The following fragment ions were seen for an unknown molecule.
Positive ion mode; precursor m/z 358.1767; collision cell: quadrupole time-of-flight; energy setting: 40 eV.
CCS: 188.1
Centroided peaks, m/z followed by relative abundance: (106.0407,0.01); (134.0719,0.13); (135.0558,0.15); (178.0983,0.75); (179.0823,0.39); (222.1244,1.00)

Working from [M+H]+: M = 358.1767 - 1.0073 = 357.1694 Da.
Mass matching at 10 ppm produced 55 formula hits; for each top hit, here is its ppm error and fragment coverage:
C12H23N9O2S -0.3 ppm, 100%
C19H23N3O4 +1.6 ppm, 100%
C16H24FN3O5 -1.6 ppm, 100%
Tie-break: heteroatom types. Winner C19H23N3O4 (+1.6 ppm, RDBE 10); runner-up C12H23N9O2S needs more element kinds.
Explained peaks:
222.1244 C11H16N3O2+, loss of C8H8O2
179.0823 C9H11N2O2+, loss of C10H13NO2
178.0983 C9H12N3O+, loss of C10H12O3
135.0558 C7H7N2O+, loss of C12H17NO3
134.0719 C7H8N3+, loss of C12H16O4
Portions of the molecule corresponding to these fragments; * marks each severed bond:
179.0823 *C(=O)c1n[nH]c2c1CC(C)OC2C
Identified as COc1ccc2c(c1)CN(C(=O)c1n[nH]c3c1CC(C)OC3C)CCO2 (molecular formula C19H23N3O4).
